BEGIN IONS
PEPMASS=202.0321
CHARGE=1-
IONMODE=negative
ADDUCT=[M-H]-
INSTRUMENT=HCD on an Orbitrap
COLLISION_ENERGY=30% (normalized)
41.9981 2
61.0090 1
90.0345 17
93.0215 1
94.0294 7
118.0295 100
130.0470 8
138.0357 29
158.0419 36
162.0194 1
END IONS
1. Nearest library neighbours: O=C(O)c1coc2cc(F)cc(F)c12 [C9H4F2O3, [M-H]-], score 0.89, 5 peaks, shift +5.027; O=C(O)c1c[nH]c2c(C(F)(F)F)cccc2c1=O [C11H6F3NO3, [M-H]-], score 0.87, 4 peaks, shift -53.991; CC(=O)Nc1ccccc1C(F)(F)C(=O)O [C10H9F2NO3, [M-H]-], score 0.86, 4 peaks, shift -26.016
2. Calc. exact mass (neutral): 203.0394
3. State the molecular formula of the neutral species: C8H7F2NO3
4. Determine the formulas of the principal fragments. 158.0419 C7H6F2NO-; 138.0357 C7H5FNO-; 130.0470 C6H6F2N-; 118.0295 C7H4NO-; 90.0345 C6H4N-
5. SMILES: O=C(O)c1ccn(CC(F)F)c(=O)c1
